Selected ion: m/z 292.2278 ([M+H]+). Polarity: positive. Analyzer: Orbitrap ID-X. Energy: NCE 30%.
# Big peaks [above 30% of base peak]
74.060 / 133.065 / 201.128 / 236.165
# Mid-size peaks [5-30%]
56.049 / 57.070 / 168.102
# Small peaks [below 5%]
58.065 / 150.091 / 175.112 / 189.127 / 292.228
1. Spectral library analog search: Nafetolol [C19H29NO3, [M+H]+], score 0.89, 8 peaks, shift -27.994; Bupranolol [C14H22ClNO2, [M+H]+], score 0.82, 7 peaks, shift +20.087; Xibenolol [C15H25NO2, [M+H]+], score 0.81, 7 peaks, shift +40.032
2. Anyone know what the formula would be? C18H29NO2
3. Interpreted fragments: 236.165 C14H22NO2+; 201.128 C14H17O+; 168.102 C9H14NO2+; 133.065 C9H9O+; 74.060 C3H8NO+
4. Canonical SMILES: C1CCCC1c1ccccc1OCC(O)CNC(C)(C)C
5. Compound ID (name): penbutolol
